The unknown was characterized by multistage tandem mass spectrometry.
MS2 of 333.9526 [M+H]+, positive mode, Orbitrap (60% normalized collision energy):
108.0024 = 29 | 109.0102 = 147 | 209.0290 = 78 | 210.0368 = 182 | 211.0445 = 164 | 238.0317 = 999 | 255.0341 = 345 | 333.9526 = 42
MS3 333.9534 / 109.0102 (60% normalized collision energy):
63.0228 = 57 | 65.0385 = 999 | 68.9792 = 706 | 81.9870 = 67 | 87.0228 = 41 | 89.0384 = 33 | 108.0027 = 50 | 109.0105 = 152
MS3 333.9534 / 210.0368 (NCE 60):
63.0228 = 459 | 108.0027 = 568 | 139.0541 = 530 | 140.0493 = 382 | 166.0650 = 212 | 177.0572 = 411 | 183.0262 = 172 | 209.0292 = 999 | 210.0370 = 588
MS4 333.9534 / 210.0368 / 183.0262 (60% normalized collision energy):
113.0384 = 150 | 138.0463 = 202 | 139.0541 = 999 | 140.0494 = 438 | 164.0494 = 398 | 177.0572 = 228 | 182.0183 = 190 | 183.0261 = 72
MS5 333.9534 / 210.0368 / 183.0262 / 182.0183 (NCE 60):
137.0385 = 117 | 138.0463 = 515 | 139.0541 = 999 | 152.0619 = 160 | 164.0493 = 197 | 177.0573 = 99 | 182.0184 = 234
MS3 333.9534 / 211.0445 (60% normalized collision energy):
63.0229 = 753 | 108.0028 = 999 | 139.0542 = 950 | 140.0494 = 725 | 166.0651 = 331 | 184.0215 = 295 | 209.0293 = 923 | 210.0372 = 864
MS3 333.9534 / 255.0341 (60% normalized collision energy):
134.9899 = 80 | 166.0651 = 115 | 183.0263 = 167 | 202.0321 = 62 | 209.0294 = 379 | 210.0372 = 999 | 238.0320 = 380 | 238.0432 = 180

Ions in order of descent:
C14H9BrNO2S+, minus CHBrO2 gives C13H8NS+, minus CHN gives C12H7S+, minus H gives C12H6S+
C14H9BrNO2S+, minus CBrO2 gives C13H9NS+
C14H9BrNO2S+, minus Br gives C14H9NO2S+
1. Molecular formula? C14H8BrNO2S
2. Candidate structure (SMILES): O=C(O)c1ccc2nc(-c3ccccc3Br)sc2c1
